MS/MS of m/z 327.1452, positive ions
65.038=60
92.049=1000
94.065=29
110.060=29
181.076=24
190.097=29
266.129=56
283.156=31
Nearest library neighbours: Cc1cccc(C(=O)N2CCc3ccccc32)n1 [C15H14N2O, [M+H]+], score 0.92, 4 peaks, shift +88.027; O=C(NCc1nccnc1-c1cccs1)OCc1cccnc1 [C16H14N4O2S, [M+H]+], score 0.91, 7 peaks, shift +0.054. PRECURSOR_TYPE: [M+H]+. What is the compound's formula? C17H18N4O3. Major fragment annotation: 283.156 C16H19N4O+; 92.049 C6H6N+. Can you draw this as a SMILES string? O=C(NCc1ccnc(N2CCCC2=O)c1)OCc1cccnc1. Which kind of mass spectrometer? Orbitrap ID-X. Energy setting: NCE 45%.
